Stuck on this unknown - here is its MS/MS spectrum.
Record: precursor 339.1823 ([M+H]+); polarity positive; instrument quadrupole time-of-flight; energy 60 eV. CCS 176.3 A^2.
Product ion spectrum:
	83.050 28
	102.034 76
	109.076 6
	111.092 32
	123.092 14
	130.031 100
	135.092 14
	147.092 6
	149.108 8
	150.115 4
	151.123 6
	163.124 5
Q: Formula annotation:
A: C19H22N4O2
Q: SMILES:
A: Cc1nn(C)c(C)c1C1OCCC1CNC(=O)c1cccc(C#N)c1
